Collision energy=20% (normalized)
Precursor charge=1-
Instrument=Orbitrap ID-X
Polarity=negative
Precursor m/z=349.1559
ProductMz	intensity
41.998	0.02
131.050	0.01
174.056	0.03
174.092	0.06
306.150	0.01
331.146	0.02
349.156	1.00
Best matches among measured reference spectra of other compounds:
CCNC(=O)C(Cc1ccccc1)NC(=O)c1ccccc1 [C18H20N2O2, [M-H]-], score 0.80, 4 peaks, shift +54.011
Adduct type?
[M-H]-
MONOISOTOPIC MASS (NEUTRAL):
350.1630
Which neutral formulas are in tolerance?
C21H22N2O3 (+0.4 ppm), C16H25F3N2OS (-2.3 ppm), C15H28Cl2N4O (-2.4 ppm); 29 CHNOPSFCl formulas within 5 ppm
Elemental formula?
C21H22N2O3
Structure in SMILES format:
C1CC12CN(C(=O)CCc1ccccc1C(N)=O)Cc1ccc(O)cc12
